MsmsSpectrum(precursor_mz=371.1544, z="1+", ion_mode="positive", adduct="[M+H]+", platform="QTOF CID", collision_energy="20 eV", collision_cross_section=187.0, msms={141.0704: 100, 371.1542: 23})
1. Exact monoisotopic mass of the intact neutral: 370.1463
2. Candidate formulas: C19H22N4O2S (+2.1 ppm), C14H23ClN8S (+4.4 ppm), C13H22ClF3N6O (-6.6 ppm), C16H24Cl2N6 (+8.6 ppm); 91 CHNOPSFCl formulas within 10 ppm
3. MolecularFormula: C19H22N4O2S
4. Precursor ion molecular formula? C19H23N4O2S+
5. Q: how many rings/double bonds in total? 11
6. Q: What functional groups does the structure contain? tertiary amine; sulfonamide; benzene ring; piperazine; imidazole
7. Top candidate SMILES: Cn1cnc(S(=O)(=O)N2CCN(Cc3cccc4ccccc34)CC2)c1
